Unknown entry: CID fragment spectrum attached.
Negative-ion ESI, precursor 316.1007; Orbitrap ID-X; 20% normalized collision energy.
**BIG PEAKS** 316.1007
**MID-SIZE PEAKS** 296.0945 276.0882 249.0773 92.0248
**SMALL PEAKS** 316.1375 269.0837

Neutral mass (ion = [M-H]-): 316.1007 + 1.0073 = 317.1080 Da.
Even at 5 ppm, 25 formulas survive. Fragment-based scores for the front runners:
C15H21F2NS2 -1.2 ppm, 60%
C11H20N5O2PS +1.4 ppm, 58%
C15H13F2N5O -2.6 ppm, 83%
C17H17ClFN3 -4.8 ppm, 66%
The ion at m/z 249.0773 discriminates the candidates: C15H13F2N5O gives C14H9N4O-, while C17H17ClFN3 offers no subformula.
The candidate C15H13F2N5O wins on explained fragment intensity; error -2.6 ppm, RDBE 11.
Interpreting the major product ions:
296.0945 C15H11FN5O-, loss of hydrogen fluoride (FH)
276.0882 C15H10N5O-, loss of F2H2
249.0773 C14H9N4O-, loss of CH3F2N
92.0248 C4H2N3-, loss of C11H10F2N2O
In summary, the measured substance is Cc1nn(-c2ccccc2)cc1C(=O)Nc1cnn(C(F)F)c1, of composition C15H13F2N5O.
